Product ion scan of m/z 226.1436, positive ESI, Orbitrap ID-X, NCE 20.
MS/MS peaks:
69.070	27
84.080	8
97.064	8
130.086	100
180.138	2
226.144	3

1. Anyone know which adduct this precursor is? [M+H]+
2. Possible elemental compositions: C10H21F2NS (+0.2 ppm), C12H19NO3 (-0.8 ppm), C6H20N5O2P (+3.8 ppm); 4 CHNOPSFCl formulas within 5 ppm
3. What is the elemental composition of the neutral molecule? C12H19NO3
4. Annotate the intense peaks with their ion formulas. 130.086 C6H12NO2+; 97.064 C6H9O+; 84.080 C5H10N+; 69.070 C5H9+
5. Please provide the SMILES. C1CCN(C(=O)C2CCCC2)C(C(=O)O)C1
